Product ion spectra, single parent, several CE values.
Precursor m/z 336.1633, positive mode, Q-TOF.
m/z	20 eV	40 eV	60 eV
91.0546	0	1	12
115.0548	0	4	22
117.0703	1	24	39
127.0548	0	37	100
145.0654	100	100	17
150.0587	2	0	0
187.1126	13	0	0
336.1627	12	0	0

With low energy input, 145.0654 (C10H9O+) is the prominent product ion; with high energy input, 127.0548 (C10H7+) is.
Fragmented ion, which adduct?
[M+H]+
Interpreted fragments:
187.1126 C13H15O+; 145.0654 C10H9O+; 127.0548 C10H7+; 117.0703 C9H9+; 115.0548 C9H7+; 91.0546 C7H7+
Anyone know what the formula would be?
C18H25NO3S
Translate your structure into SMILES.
CC(C)c1ccc(C2CC2C(=O)NCC2CCS(=O)(=O)C2)cc1
